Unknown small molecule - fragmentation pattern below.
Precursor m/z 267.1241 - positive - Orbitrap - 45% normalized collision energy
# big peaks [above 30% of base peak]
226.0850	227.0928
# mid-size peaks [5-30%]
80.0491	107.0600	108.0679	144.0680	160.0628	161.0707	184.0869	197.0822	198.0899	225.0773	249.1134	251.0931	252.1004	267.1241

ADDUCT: [M+H]+
FORMULA: C15H14N4O
SMILES: Cc1ccnc2c1NC(=O)c1cccnc1N2C1CC1
NAME: 2-cyclopropyl-7-methyl-2,4,9,15-tetrazatricyclo[9.4.0.03,8]pentadeca-1(15),3(8),4,6,9,11,13-heptaen-10-ol
REPORTED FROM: Stachybotrys chartarum, Corynandra viscosa
